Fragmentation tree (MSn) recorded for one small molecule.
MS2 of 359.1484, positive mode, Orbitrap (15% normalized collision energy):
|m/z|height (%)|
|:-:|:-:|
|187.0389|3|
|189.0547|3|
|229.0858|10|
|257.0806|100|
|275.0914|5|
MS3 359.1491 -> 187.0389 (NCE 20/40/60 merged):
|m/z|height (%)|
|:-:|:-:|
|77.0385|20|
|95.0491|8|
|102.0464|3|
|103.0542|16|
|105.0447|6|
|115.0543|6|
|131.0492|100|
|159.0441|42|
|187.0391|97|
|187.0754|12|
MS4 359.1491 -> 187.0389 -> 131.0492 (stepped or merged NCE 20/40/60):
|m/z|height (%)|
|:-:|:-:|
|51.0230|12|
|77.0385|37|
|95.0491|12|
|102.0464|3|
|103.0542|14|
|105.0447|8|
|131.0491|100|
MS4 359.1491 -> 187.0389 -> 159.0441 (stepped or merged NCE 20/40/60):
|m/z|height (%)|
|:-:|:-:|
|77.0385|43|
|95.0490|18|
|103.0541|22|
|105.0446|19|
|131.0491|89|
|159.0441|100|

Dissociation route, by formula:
C20H23O6+ -(C9H16O3)-> C11H7O3+ -(C2O2)-> C9H7O+
C20H23O6+ -(C9H16O3)-> C11H7O3+ -(CO)-> C10H7O2+
Question: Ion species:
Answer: [M+H]+
Question: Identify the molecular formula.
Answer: C20H22O6
Question: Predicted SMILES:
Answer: c1cc(OC)c(C2OCC(=C)C2OC(=O)CC(C)C)c2oc(=O)ccc12
